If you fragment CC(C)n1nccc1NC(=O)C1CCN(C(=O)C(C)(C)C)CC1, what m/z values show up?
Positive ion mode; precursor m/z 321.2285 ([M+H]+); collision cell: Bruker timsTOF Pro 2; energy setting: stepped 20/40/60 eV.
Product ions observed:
(84.056, 91) (C3H6N3+)
(84.081, 96) (C5H10N+)
(94.065, 39) (C6H8N+)
(112.076, 303) (C6H10NO+)
(126.103, 89) (C6H12N3+)
(177.114, 38) (C9H13N4+)
(195.125, 46) (C9H15N4O+)
(196.134, 92) (C11H18NO2+)
(210.160, 99) (C11H20N3O+)
(237.172, 194) (C12H21N4O+)
(279.182, 192) (C14H23N4O2+)
(321.229, 1000) (C17H29N4O2+)
CCS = 173.0
